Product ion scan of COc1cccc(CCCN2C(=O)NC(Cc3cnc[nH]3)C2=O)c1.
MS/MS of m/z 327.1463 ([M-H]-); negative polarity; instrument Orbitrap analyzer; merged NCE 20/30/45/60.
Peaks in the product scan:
327.1457 : 100 (C17H19N4O3-)
284.1399 : 12 (C16H18N3O2-)
259.1081 : 9 (C14H15N2O3-)
247.1081 : 56 (C13H15N2O3-)
246.1003 : 32 (C13H14N2O3-)
97.0039 : 6 (C3HN2O2-)
93.0454 : 3 (C5H5N2-)
81.0453 : 4 (C4H5N2-)
67.0296 : 3 (C3H3N2-)
41.9981 : 28 (CNO-)
